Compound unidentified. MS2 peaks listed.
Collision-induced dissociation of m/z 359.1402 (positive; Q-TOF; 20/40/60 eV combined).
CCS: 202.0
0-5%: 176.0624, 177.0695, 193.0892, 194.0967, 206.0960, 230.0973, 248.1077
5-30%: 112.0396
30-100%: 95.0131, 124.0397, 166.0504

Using [M+H]+, the arithmetic 359.1402 - 1.0073 gives 358.1329 Da for M.
Considering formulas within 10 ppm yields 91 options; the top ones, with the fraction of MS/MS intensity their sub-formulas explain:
C15H18N8OS +1.4 ppm, 100%
C12H19FN8O2S -1.8 ppm, 100%
C13H20FN6O3P +3.0 ppm, 100%
C22H18N2O3 +3.3 ppm, 100%
Fragment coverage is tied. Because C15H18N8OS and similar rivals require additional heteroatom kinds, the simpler C22H18N2O3 is chosen (+3.3 ppm; RDBE 15).
Consistent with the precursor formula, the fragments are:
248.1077 C17H14NO+, loss of C5H5NO2
166.0504 C8H8NO3+, loss of C14H11N
124.0397 C6H6NO2+, loss of C16H13NO
112.0396 C5H6NO2+, loss of C17H13NO
95.0131 C5H3O2+, loss of C17H16N2O
Substructures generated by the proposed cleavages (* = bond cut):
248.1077 *CCC(=O)Nc1cccc(C#Cc2ccccc2)c1
166.0504 *C(=O)CCNC(=O)c1ccco1
124.0397 *CNC(=O)c1ccco1
112.0396 *NC(=O)c1ccco1
Result: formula C22H18N2O3, SMILES O=C(CCNC(=O)c1ccco1)Nc1cccc(C#Cc2ccccc2)c1
